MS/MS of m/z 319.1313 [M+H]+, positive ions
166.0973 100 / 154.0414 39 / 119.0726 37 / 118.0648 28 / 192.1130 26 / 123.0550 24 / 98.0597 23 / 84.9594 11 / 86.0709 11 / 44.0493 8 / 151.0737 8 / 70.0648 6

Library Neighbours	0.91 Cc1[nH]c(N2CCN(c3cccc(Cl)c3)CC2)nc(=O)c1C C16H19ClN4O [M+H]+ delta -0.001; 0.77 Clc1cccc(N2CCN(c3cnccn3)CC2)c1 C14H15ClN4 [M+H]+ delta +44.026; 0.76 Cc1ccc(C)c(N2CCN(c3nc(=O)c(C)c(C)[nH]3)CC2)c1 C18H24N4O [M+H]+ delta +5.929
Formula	C16H19ClN4O
Groups	aniline nitrogen, benzene ring, piperazine, pyrimidine, aryl chloride
Smiles	CCc1cc(=O)nc(N2CCN(c3ccccc3Cl)CC2)[nH]1
Instrument	Orbitrap ID-X
Collision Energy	NCE 60
